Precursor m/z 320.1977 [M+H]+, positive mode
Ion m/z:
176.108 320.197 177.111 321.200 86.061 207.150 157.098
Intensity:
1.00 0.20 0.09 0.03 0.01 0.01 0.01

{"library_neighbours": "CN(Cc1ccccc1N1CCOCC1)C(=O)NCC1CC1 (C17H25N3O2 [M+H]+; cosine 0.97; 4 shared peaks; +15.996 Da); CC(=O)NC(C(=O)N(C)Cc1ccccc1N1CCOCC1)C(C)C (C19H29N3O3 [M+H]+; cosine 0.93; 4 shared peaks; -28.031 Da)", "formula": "C17H25N3O3", "fragments": "176.108 C11H14NO+", "smiles": "CN(Cc1ccccc1N1CCOCC1)C(=O)C1CC(O)CN1", "instrument": "Bruker timsTOF Pro 2", "collision_energy": "20 eV", "ccs": "169.9"}
